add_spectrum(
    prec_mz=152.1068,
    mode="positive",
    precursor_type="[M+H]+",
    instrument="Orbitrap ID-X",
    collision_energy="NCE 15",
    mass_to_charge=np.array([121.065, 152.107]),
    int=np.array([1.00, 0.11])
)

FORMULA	C9H13NO
NEUTRAL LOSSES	CH5N (methylamine) to 121.065
CLASS	Benzenoids > Benzene and substituted derivatives
NP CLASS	Alkaloids / Tyrosine alkaloids / Phenylethylamines
SMILES	CNCCc1ccc(O)cc1
NAME	N-Methyltyramine
